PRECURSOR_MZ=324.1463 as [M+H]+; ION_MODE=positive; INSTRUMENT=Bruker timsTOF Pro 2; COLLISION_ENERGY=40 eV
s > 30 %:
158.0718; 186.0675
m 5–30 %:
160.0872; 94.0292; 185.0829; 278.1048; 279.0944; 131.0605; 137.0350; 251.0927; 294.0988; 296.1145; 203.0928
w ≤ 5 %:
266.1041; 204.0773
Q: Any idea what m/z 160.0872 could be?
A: C9H10N3+
Q: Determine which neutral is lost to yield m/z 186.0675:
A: C7H10N2O
Q: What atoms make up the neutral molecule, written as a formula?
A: C17H17N5O2
Q: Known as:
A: N-(6-ethoxypyridin-2-yl)-5-(1-methyl-1H-pyrazol-4-yl)pyridine-3-carboxamide
Q: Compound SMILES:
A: CCOc1cccc(NC(=O)c2cncc(-c3cnn(C)c3)c2)n1
